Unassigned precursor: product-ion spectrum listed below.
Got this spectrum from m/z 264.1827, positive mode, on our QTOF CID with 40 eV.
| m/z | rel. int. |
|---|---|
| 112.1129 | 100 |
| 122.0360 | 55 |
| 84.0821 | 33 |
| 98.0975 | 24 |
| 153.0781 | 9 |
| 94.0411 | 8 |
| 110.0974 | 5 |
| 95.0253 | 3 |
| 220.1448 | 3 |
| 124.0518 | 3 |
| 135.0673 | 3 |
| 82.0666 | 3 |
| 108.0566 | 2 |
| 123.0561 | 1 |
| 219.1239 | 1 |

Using [M+H]+, the arithmetic 264.1827 - 1.0073 gives 263.1754 Da for M.
Mass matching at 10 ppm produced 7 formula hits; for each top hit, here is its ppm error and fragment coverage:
C10H22FN5O2 -1.3 ppm, 65%
C13H21N5O +3.1 ppm, 98%
C11H26N3O2P -3.2 ppm, 65%
C13H29NS2 +4.9 ppm, 66%
C12H25NO5 +8.2 ppm, 66%
m/z 122.0360 -> C5H4N3O+ (from C13H21N5O); no match within C13H29NS2.
The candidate C13H21N5O wins on explained fragment intensity; error +3.1 ppm, RDBE 6.
Product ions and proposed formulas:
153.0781 C6H9N4O+, loss of C7H13N
122.0360 C5H4N3O+, loss of C8H18N2
112.1129 C7H14N+, loss of C6H8N4O
110.0974 C7H12N+, loss of C6H10N4O
98.0975 C6H12N+, loss of C7H10N4O
94.0411 C4H4N3+, loss of C9H18N2O
84.0821 C5H10N+, loss of C8H12N4O
Fragments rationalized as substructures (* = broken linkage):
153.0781 *N(C)C(=O)c1cncnc1N
122.0360 *C(=O)c1cncnc1N
112.1129 *CC1CCCN1CC
110.0974 *CC1CCCN1CC
Annotation: CCN1CCCC1CN(C)C(=O)c1cncnc1N, C13H21N5O
